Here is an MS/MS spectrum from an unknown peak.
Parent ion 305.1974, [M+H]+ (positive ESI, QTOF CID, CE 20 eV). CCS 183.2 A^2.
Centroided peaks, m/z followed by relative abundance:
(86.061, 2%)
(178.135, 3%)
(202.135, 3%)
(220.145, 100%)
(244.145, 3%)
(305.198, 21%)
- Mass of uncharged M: 304.1899
- Formula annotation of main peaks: 244.145 C14H18N3O+, 220.145 C12H18N3O+, 178.135 C10H16N3+
- What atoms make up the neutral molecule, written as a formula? C16H24N4O2
- Number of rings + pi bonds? 7
- Compound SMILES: C(=O)(CC1COCCN1)Nc1cc(C2CC3CCC2C3)[nH]n1
- Name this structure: N-(5-{bicyclo[2.2.1]heptan-2-yl}-1H-pyrazol-3-yl)-2-(morpholin-3-yl)acetamide
